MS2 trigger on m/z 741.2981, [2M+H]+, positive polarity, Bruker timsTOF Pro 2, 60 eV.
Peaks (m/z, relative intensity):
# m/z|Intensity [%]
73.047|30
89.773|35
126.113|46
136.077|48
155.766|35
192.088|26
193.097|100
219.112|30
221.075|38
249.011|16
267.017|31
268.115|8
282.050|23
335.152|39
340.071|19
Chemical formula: C19H19FN4O3
SMILES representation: Cc1ccc(-c2noc(C(C)Nc3cccc(OCC(N)=O)c3)n2)cc1F
Compound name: 2-[3-({1-[3-(3-fluoro-4-methylphenyl)-1,2,4-oxadiazol-5-yl]ethyl}amino)phenoxy]acetamide
